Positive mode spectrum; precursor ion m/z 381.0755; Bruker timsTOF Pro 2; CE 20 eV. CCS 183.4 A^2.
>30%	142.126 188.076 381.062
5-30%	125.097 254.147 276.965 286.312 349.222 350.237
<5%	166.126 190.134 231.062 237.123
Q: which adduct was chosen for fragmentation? [M+H]+. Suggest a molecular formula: C14H18F2N2O4S2. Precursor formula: C14H19F2N2O4S2+. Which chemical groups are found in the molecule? sulfonamide, benzene ring, piperidine, aryl fluoride. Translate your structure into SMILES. O=S(=O)(NC1CCCN(S(=O)(=O)C2CC2)C1)c1c(F)cccc1F.
